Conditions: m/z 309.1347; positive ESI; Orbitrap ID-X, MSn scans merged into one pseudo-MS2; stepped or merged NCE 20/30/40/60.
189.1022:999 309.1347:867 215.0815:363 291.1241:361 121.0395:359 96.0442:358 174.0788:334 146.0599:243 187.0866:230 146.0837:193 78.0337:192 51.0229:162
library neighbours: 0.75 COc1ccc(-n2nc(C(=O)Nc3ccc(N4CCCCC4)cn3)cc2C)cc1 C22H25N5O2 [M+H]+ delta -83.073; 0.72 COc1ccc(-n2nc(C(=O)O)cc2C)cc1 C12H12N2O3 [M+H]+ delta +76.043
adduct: [M+H]+
formula: C17H16N4O2
neutral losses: H2O (water) to 291.1241
groups: amide; methoxy; benzene ring; pyridine; pyrazole
smiles: c1ccnc(NC(=O)c2cc(-c3ccc(OC)cc3)nn2C)c1
name: EiM08-38451
